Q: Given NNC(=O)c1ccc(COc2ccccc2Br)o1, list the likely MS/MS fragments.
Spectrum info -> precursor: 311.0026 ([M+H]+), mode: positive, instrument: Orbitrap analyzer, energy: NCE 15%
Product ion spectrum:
Large, over 30%: m/z 139.0495
Medium, 5 to 30%: m/z 311.0027,140.0574,81.0329
